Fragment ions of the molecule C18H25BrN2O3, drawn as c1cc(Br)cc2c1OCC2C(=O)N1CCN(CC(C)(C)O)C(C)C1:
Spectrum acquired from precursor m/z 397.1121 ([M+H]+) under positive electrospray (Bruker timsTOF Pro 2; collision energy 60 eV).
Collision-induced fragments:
118.042:100[C8H6O+] 112.077:12[C6H10NO+] 196.961:9[C8H6BrO+] 98.096:6[C6H12N+] 89.040:5[C7H5+] 308.027:5 222.939:3[C9H4BrO2+] 90.046:3[C7H6+] 168.966:3[C7H6Br+] 112.113:3[C7H14N+]
Ion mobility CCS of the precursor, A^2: 182.3
